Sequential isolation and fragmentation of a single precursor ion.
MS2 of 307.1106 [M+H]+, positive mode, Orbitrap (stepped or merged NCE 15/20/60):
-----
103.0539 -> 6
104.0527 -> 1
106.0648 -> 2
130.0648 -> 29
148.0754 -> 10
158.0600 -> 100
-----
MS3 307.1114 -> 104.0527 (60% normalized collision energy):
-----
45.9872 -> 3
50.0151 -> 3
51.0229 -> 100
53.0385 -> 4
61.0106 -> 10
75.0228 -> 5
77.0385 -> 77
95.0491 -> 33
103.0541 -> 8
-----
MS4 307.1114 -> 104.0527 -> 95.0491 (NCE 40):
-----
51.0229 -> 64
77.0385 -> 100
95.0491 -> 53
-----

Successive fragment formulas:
C15H19N2O3S+ -(C11H9NO3)-> C4H10NS+
formula: C15H18N2O3S
name: EiM08-36790
smiles: CSCCC(NC(=O)c1ccc2ccn(C)c2c1)C(=O)O
